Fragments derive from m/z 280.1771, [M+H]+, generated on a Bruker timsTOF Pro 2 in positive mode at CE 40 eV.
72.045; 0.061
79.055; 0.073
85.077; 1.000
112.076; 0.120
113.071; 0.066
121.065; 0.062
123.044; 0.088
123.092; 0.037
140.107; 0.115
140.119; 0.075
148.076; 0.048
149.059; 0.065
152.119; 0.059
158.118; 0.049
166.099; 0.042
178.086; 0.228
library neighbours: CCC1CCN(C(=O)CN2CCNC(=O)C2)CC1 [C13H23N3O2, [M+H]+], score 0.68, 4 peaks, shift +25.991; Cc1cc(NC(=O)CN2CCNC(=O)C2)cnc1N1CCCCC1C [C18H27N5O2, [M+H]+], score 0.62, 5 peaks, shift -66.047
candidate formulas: C13H21N5O2 (+1.1 ppm), C13H29NOS2 (+2.7 ppm), C12H26ClN3O2 (-5.5 ppm), C12H25NO6 (+5.9 ppm); 8 CHNOPSFCl formulas within 10 ppm
formula: C13H21N5O2
fragments: 166.099 C8H12N3O+; 152.119 C8H14N3+; 140.119 C7H14N3+; 123.092 C7H11N2+; 113.071 C5H9N2O+; 85.077 C4H9N2+; 72.045 C3H6NO+
smiles: CCn1nc(C)c(NC(=O)CN2CCNCC2=O)c1C
